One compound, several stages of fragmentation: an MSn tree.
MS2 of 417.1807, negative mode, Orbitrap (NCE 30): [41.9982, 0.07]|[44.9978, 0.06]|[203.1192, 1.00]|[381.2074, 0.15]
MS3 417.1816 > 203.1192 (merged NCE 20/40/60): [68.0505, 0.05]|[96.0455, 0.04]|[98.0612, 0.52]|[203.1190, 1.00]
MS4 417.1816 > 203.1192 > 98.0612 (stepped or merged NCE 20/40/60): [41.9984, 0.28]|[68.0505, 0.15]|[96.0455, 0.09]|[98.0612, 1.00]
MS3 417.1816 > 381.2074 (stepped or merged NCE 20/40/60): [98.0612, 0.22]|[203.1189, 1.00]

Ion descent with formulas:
C20H26ClN6O2- -(C8H11ClN4O)-> C12H15N2O- -(C7H7N)-> C5H8NO-
C20H26ClN6O2- -(ClH)-> C20H25N6O2-
Precursor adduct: [M+Cl]-. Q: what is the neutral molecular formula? C20H26N6O2. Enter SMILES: n1nc2n(c1C)CC(NC(=O)Nc1cccc(CN3CCCCC3=O)c1)CC2.
